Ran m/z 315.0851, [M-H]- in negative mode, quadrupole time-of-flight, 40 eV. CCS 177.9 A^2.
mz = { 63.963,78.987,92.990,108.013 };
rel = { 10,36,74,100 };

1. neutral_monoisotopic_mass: 316.0915
2. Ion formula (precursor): C13H19N2O3S2-
3. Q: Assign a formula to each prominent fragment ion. 108.013 C2H6NO2S-, 92.990 CH3NO2S-, 78.987 CH3O2S-
4. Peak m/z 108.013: C2H6NO2S-
5. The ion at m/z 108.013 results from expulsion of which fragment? C11H13NOS
6. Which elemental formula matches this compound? C13H20N2O3S2
7. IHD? 5
8. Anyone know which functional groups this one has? amide, sulfonamide, thiophene
9. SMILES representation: CNS(=O)(=O)CC(=O)NCc1cc2c(s1)CCCCC2
